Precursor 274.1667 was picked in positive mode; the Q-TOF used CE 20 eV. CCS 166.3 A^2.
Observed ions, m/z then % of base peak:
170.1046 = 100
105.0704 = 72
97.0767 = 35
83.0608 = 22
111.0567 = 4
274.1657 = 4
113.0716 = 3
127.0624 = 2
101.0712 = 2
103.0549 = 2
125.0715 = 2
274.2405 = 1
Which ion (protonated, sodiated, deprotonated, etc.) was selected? [M+H]+
What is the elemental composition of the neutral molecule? C14H19N5O
MS2 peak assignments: 170.1046 C6H12N5O+, 105.0704 C8H9+
Moieties: amide; tertiary amine; benzene ring
SMILES: CC(c1ccccc1)N(C)Cc1cn(CC(N)=O)nn1
What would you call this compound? 2-[4-({methyl[(1R)-1-phenylethyl]amino}methyl)-1H-1,2,3-triazol-1-yl]acetamide
